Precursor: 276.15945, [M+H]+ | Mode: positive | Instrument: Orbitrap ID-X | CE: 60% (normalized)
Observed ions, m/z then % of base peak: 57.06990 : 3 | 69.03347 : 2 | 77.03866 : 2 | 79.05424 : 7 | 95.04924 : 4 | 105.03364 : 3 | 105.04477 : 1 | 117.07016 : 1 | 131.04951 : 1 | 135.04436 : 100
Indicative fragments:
135.04436 = methylenedioxybenzyl or methoxybenzoyl, 57.06990 = butyl cation
Identify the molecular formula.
C16H21NO3
Hydrogen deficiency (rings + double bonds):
7
Any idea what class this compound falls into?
Organoheterocyclic compounds > Benzodioxoles
Can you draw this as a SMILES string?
CC(C)CNC(=O)C=CCCc1ccc2c(c1)OCO2
Compound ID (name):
4,5-Dihydropiperlonguminine
